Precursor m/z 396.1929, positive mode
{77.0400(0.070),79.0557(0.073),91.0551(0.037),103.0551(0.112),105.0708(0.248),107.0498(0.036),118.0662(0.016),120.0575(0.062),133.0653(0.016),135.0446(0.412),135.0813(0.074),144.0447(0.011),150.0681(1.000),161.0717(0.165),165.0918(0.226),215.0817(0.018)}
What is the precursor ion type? [M+H]+. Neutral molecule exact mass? 395.1845. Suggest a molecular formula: C22H25N3O4. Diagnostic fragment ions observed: 91.0551 = benzyl/tropylium; 77.0400 = phenyl. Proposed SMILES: COc1ccc(OC)c(C(C)NC(=O)CCn2cnc3c(C)cccc3c2=O)c1. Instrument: Bruker timsTOF Pro 2. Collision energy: 60 eV. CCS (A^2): 185.5.
